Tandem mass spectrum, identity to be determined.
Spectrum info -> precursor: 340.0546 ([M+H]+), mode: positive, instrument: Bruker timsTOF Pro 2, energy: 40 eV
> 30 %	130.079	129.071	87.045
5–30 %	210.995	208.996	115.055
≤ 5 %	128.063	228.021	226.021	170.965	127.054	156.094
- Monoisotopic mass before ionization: 339.0470
- Parent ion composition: C15H19BrNO3+
- Base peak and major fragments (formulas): 208.996 C10H10Br+, 130.079 C10H10+, 129.071 C10H9+, 128.063 C10H8+, 115.055 C9H7+, 87.045 C4H7O2+
- Give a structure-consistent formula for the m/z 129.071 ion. C10H9+
- Which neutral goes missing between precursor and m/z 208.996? C5H9NO3
- What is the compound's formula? C15H18BrNO3
- Count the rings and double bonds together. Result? 7
- Which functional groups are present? amide, benzene ring, pyrrolidine, aryl bromide
- Structure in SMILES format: O=C(C1COCCO1)N1CCCC1c1cccc(Br)c1
- Compound: 2-(3-bromophenyl)-1-(1,4-dioxane-2-carbonyl)pyrrolidine
